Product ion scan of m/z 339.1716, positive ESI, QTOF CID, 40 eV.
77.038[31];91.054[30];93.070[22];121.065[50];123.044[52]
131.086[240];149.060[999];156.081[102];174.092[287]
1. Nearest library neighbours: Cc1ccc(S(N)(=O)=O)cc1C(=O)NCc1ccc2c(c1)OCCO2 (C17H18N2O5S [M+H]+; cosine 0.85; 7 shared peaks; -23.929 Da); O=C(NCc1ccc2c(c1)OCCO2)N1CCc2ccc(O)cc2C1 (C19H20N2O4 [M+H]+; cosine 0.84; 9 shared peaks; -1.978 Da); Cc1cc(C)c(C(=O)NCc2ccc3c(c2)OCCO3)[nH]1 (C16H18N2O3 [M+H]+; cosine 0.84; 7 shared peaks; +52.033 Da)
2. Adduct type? [M+H]+
3. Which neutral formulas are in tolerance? C20H22N2O3 (+3.8 ppm), C8H22F4N8S (+5.6 ppm), C13H19FN8O2 (+8.3 ppm); 43 CHNOPSFCl formulas within 10 ppm
4. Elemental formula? C20H22N2O3
5. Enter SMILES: Cc1cccc2c1CCN(C(=O)NCc1ccc3c(c1)OCCO3)C2
